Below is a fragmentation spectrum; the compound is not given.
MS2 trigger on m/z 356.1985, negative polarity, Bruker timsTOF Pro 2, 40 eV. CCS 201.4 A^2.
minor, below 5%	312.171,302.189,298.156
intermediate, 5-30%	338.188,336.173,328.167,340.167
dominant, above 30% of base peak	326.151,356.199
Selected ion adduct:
[M-H]-
Q: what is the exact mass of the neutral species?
357.2052
Proposed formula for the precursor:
C20H26N3O3-
Annotate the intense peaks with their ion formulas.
340.167 C19H22N3O3-, 338.188 C20H24N3O2-, 328.167 C18H22N3O3-, 326.151 C18H20N3O3-
Looking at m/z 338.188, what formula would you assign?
C20H24N3O2-
What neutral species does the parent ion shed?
H2O (water) to 338.188; C2H4 (ethylene) to 328.167
Formula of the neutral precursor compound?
C20H27N3O3
Rings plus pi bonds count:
9
Which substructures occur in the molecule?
amide, lactam, aniline nitrogen, benzene ring, piperidine
Q: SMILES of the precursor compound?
CC1C(=O)Nc2cc(C(=O)N3CCC(C4CCCO4)CC3)ccc2N1C
Library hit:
3,4-dimethyl-7-[4-(oxolan-2-yl)piperidine-1-carbonyl]-1,2,3,4-tetrahydroquinoxalin-2-one
